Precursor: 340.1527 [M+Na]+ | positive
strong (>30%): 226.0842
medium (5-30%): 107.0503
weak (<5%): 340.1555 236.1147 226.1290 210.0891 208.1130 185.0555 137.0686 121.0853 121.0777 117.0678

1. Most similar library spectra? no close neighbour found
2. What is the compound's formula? C18H23NO4
3. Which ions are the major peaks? 226.0842 C12H13NNaO2+; 107.0503 C7H7O+
4. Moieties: carboxylic acid; amide; benzene ring; pyrrolidine
5. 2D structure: O=C(O)C1CCN(C(=O)C(OC2CCCC2)c2ccccc2)C1
6. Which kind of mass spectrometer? Bruker timsTOF Pro 2
7. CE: 40 eV
8. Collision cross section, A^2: 184.6
